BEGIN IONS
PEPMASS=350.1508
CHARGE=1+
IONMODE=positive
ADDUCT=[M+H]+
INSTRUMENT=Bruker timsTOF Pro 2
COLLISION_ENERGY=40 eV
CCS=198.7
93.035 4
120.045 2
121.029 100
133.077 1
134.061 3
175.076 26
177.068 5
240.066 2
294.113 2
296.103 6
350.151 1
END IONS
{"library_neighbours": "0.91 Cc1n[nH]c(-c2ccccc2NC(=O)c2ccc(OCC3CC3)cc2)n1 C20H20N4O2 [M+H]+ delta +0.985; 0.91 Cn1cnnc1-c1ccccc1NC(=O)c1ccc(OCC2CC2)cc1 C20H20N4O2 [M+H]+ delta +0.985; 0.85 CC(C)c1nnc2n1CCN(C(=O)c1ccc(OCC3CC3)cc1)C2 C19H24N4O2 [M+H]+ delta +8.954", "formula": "C20H19N3O3", "rdbe": "13", "smiles": "Cc1nnc(-c2ccc(NC(=O)c3ccc(OCC4CC4)cc3)cc2)o1"}
